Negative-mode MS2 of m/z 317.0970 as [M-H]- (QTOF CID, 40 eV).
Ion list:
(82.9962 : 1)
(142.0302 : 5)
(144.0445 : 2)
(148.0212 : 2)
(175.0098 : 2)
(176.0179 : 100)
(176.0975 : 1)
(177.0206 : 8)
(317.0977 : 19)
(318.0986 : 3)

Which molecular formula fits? C16H18N2O3S
Unsaturation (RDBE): 9
Deduced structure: O=C(NCC1CCCOC1)c1ccc(-c2cccs2)[nH]c1=O
